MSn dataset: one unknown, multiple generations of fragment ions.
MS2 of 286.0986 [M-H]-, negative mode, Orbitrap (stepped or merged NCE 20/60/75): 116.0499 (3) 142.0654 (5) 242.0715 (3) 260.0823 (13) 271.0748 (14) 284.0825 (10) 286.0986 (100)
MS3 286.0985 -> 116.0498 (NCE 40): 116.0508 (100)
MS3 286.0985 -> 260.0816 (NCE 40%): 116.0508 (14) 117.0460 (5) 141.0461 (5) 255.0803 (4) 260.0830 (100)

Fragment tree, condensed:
C18H12N3O- -(C10H6N2O)-> C8H6N-
C18H12N3O- -(C2H2)-> C16H10N3O-
formula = C18H13N3O
class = Organoheterocyclic compounds / Indoles and derivatives
smiles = O=c1c2cnccc2cc2n1CCc1c-2[nH]c2ccccc12
name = Parvine
reported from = Sarcocephalus latifolius, Sarcocephalus pobeguinii, Nauclea parva, Nauclea orientalis
